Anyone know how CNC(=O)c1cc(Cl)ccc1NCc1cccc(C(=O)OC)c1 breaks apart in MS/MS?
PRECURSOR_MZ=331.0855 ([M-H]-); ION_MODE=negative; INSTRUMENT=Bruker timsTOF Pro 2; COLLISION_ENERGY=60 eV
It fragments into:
Ion m/z: 76.032,92.051,93.033,111.000,120.023,135.996,164.052,198.022,205.052,212.025,214.044,242.038
Rel. Int.: 66,18,10,100,34,15,12,18,9,13,24,19
